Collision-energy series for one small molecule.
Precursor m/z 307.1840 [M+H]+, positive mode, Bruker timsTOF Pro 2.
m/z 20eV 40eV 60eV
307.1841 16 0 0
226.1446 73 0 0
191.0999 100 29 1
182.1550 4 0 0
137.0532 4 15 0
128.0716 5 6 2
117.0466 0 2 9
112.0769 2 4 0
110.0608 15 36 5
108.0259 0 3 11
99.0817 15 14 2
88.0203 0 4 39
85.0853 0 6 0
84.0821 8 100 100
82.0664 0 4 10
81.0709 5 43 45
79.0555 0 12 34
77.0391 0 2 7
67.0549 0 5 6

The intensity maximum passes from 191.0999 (C8H13F2N2O+) at low energy to 84.0821 (C5H10N+) at high energy.
Assign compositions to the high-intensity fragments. 226.1446 C12H20NO3+; 191.0999 C8H13F2N2O+; 137.0532 C4H7F2N2O+; 108.0259 C3H4F2NO+; 99.0817 C6H11O+; 88.0203 C3H3FNO+; 84.0821 C5H10N+; 82.0664 C5H8N+
From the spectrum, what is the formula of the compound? C14H24F2N2O3
What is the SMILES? C(=O)(NCC(F)F)N1CCC(OCC2CCCCO2)CC1
